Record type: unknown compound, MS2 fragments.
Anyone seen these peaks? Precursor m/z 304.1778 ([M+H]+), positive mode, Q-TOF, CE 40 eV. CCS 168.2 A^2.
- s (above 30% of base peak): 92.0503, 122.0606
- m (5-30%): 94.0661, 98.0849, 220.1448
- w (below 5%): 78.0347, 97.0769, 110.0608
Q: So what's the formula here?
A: C15H21N5O2
Q: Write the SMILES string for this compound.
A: COc1ncccc1CN1CCN(C)C(c2nc(C)no2)C1
